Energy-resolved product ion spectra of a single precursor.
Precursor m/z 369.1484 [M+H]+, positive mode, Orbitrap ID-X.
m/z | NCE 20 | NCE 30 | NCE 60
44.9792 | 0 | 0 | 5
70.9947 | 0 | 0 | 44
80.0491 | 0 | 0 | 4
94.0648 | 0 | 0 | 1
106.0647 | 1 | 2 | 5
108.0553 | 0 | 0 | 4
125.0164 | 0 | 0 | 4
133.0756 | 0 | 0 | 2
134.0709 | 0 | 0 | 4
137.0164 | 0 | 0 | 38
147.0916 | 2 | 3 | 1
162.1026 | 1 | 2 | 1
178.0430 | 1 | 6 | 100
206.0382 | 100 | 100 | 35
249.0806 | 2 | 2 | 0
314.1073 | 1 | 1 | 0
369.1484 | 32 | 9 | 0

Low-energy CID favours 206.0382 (C9H8N3OS+), whereas high-energy CID favours 178.0430 (C8H8N3S+).
1. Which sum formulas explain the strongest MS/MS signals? 206.0382 C9H8N3OS+; 178.0430 C8H8N3S+; 137.0164 C6H5N2S+
2. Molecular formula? C18H20N6OS
3. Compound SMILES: Cc1nc(-c2cnn(C)c2)sc1C(=O)N1CCNCC1c1cccnc1
